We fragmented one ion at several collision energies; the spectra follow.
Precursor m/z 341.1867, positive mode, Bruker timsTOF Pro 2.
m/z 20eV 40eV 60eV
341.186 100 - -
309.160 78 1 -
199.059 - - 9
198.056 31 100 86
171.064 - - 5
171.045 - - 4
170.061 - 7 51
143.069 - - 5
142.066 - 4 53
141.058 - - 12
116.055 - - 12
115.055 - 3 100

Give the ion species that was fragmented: [M+H]+. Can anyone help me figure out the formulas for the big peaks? 309.160 C19H21N2O2+; 198.056 C12H8NO2+; 170.061 C11H8NO+; 142.066 C10H8N+; 141.058 C10H7N+. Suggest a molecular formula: C20H24N2O3. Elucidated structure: COCC1CCCCN(C(=O)c2ncccc2Oc2ccccc2)C1.
